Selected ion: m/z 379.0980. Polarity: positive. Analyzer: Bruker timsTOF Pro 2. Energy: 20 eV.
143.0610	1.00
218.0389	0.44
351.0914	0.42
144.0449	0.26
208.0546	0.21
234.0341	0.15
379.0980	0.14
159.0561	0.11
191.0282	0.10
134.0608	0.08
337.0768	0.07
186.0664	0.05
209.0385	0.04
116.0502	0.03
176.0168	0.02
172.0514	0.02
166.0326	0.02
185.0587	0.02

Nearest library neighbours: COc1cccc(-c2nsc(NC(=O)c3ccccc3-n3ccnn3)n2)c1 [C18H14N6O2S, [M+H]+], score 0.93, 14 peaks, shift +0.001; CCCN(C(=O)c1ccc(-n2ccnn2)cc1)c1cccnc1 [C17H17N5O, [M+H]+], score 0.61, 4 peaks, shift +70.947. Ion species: [M+H]+. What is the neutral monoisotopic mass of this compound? 378.0899. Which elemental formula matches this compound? C18H14N6O2S. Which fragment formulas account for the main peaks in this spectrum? 218.0389 C10H8N3OS+, 208.0546 C9H10N3OS+, 191.0282 C9H7N2OS+. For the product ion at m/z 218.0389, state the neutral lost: C8H7N3O. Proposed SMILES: COc1ccc(-c2nsc(NC(=O)c3ccccc3-n3ccnn3)n2)cc1.
